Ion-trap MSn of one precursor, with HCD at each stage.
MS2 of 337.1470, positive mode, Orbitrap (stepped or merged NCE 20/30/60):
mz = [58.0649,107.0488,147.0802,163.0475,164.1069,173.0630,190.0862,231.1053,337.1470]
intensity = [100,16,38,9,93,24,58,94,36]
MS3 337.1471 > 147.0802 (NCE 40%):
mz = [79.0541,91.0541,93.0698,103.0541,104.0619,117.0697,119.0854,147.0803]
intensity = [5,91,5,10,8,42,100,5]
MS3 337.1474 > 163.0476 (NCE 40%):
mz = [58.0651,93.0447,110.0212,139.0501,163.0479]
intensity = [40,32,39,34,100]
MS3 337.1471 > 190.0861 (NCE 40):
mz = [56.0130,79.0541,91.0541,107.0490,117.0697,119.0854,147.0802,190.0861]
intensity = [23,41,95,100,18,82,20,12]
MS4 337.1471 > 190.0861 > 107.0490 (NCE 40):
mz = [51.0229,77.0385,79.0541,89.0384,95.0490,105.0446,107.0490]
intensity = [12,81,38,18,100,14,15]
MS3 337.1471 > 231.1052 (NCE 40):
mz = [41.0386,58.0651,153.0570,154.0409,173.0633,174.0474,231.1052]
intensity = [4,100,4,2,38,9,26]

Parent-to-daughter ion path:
C16H19F2N4O2+ -(C6H8F2N4O)-> C10H11O+
C16H19F2N4O2+ -(C5H7F2N3)-> C11H12NO2+ -(C4H5NO)-> C7H7O+
C16H19F2N4O2+ -(C7H6O)-> C9H13F2N4O+
1. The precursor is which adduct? [M+H]+
2. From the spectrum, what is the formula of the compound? C16H18F2N4O2
3. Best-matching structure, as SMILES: CC1COc2ccccc2CN1C(=O)Nc1ccn(CC(F)F)n1
